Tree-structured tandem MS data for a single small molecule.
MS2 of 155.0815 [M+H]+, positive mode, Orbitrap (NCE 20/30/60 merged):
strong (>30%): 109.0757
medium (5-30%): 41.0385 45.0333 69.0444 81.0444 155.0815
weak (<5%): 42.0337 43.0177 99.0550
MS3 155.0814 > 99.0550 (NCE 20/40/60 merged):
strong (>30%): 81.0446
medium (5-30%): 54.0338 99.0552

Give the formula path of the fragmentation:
C7H11N2O2+ -(C3H4O)-> C4H7N2O+
{"formula": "C7H10N2O2", "smiles": "CCC(C(=O)O)n1cccn1", "name": "2-(1H-pyrazol-1-yl)butanoic acid"}
